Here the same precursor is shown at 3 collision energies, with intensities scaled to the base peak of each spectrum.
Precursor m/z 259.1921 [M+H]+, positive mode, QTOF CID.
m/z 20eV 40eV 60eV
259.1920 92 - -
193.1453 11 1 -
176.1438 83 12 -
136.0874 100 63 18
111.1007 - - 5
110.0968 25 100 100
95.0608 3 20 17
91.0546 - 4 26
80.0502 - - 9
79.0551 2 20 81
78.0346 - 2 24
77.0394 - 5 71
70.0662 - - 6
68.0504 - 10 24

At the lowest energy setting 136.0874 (C7H10N3+) is the base peak; at the highest, 110.0968 (C7H12N+) is.
{"fragments": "193.1453 C10H17N4+; 176.1438 C12H18N+; 136.0874 C7H10N3+; 110.0968 C7H12N+; 95.0608 C5H7N2+; 91.0546 C7H7+; 79.0551 C6H7+; 77.0394 C6H5+", "formula": "C15H22N4", "smiles": "Cc1nnc2n1CCCC2NCC1CC2C=CC1C2"}
